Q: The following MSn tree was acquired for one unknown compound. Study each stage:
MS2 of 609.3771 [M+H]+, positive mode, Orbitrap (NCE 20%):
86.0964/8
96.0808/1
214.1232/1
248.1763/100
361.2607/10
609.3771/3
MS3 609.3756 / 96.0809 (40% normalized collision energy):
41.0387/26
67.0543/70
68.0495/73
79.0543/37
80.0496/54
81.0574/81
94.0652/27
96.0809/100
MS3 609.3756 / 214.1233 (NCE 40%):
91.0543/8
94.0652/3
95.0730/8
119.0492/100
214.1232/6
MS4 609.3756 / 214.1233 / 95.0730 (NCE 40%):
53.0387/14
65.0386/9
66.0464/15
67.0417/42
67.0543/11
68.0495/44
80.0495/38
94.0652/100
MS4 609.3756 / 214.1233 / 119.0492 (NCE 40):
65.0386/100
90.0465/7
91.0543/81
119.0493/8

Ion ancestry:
C33H49N6O5+, minus C27H39N5O5 gives C6H10N+
C33H49N6O5+, minus C19H33N5O4 gives C14H16NO+, minus C8H7O gives C6H9N+
C33H49N6O5+, minus C19H33N5O4 gives C14H16NO+, minus C6H9N gives C8H7O+
Question: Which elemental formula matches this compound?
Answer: C33H48N6O5
Question: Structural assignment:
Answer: CCC(C)C(NC(=O)C(CC1CCCCC1)NC(=O)c1ccno1)C(=O)NCc1cccc(C(=O)N2CCC(CN)CC2)c1
